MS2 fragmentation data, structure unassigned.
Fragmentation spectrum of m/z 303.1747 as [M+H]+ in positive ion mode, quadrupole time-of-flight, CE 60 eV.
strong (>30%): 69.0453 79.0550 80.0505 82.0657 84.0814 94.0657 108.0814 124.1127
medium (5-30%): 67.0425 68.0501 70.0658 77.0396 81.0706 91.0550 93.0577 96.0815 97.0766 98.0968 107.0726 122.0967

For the [M+H]+ case the neutral comes to 303.1747 - 1.0073 = 302.1674 Da.
Formula: C14H26N2O3S, +3.3 ppm, RDBE 3 (one of 20 candidates at 10 ppm).
Interpretation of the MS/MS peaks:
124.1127 C8H14N+, loss of C6H13NO3S
108.0814 C7H10N+, loss of C7H17NO3S
94.0657 C6H8N+, loss of C8H19NO3S
84.0814 C5H10N+, loss of C9H17NO3S
82.0657 C5H8N+, loss of C9H19NO3S
81.0706 C6H9+, loss of C8H18N2O3S
80.0505 C5H6N+, loss of C9H21NO3S
79.0550 C6H7+, loss of C8H20N2O3S
68.0501 C4H6N+, loss of C10H21NO3S
Fragment-to-structure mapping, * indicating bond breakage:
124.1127 *C1CN(C2CC2)CC1C
108.0814 *C1CN(C2CC2)CC1*
94.0657 *C(C)CN(*)C1CC1
The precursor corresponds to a C14H26N2O3S species with structure CC1CN(C2CC2)CC1NS(=O)(=O)CC1CCOCC1.
